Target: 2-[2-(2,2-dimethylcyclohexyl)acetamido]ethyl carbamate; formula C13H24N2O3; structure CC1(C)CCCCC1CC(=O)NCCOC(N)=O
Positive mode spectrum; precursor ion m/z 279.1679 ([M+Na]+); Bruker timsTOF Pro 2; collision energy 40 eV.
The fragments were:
69.0686:9[C5H9+] 83.0462:6 84.0032:5[CH3NNaO2+] 86.0597:46[C4H8NO+] 111.1160:6[C8H15+] 168.1476:7[C11H20O+] 196.1698:100[C12H22NO+] 279.1707:5
Collision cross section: 173.4
